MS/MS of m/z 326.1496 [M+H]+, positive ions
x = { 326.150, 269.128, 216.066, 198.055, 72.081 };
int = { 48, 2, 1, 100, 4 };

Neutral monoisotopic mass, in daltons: 325.1426. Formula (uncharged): C18H19N3O3. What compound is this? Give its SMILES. C1C(=O)N(C)C(C)CN1C(=O)c1cccc(Oc2ccccn2)c1. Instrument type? Orbitrap ID-X. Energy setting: NCE 20%.
